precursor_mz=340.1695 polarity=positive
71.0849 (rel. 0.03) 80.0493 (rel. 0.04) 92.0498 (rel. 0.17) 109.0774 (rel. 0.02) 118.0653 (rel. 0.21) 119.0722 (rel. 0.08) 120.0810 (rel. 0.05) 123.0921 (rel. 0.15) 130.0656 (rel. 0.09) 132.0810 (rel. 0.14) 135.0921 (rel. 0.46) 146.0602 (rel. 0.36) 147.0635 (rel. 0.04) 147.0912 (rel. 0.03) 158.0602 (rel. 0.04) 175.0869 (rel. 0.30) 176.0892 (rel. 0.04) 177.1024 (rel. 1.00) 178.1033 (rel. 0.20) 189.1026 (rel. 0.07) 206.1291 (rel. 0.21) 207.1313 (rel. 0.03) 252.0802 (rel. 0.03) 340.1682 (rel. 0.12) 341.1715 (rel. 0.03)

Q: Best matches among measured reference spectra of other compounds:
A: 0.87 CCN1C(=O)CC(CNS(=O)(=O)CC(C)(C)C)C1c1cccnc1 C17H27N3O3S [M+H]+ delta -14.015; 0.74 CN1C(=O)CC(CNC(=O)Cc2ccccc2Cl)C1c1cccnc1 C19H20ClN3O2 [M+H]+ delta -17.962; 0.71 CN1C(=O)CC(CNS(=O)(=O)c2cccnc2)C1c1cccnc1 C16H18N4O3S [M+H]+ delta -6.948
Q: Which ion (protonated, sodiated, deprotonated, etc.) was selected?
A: [M+H]+
Q: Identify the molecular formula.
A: C16H25N3O3S
Q: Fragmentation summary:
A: 177.1024 C10H13N2O+; 175.0869 C10H11N2O+; 146.0602 C9H8NO+; 135.0921 C8H11N2+; 118.0653 C8H8N+
Q: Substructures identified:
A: lactam; sulfonamide; pyridine
Q: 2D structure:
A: O=C1CC(CNS(=O)(=O)CC(C)(C)C)C(c2cccnc2)N1C
Q: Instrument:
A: Bruker timsTOF Pro 2
Q: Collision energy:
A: 40 eV
Q: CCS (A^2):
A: 185.5
